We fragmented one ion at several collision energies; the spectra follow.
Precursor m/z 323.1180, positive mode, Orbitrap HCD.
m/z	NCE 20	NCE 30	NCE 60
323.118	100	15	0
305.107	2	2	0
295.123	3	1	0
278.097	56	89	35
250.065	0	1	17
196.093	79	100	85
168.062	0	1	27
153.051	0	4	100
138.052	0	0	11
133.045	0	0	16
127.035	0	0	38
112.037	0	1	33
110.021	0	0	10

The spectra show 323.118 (C14H16F5N2O+) as the strongest signal at low energy, with 153.051 (C9H7F2+) taking its place at high energy.
{"adduct": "[M+H]+", "fragments": "278.097 C13H13F5N+, 250.065 C11H9F5N+, 196.093 C11H12F2N+, 168.062 C9H8F2N+, 153.051 C9H7F2+, 138.052 C5H7F3N+, 133.045 C9H6F+, 127.035 C7H5F2+", "formula": "C14H15F5N2O", "smiles": "NC1CCC(c2cccc(F)c2F)CN(CC(F)(F)F)C1=O"}
